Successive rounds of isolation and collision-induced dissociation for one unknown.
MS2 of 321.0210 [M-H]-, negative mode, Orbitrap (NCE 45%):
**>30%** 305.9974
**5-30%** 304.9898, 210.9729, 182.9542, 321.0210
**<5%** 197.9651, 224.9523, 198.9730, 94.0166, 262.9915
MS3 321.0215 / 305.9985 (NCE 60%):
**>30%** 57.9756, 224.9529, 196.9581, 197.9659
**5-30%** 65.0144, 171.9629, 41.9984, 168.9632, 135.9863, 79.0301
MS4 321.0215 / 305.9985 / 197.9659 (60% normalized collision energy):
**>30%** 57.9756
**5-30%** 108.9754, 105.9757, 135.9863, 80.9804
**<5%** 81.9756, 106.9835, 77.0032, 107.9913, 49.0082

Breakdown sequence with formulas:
C13H10ClN4O2S-, minus CH3 gives C12H7ClN4O2S-, minus C5H4N2O gives C7H3ClN2OS-
1. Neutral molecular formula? C13H11ClN4O2S
2. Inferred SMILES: COc1ccc(Cl)c2sc(NC(=O)c3ccnn3C)nc12
